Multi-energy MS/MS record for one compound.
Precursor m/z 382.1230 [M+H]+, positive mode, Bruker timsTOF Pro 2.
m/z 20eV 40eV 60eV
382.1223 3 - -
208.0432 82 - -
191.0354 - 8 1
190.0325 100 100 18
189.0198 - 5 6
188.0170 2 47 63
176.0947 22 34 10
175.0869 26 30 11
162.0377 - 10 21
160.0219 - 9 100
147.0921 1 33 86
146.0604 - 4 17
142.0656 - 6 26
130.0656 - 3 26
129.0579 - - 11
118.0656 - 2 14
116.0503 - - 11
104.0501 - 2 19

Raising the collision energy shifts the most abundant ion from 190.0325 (C10H8NOS+) to 160.0219 (C9H6NS+).
{"fragments": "208.0432 C10H10NO2S+; 190.0325 C10H8NOS+; 188.0170 C10H6NOS+; 176.0947 C10H12N2O+; 175.0869 C10H11N2O+; 162.0377 C9H8NS+; 160.0219 C9H6NS+; 147.0921 C9H11N2+", "formula": "C20H19N3O3S", "smiles": "Cc1ccc2cccnc2c1S(=O)(=O)N1CCNC(=O)C1c1ccccc1", "name": "4-[(7-methylquinolin-8-yl)sulfonyl]-3-phenylpiperazin-2-one"}
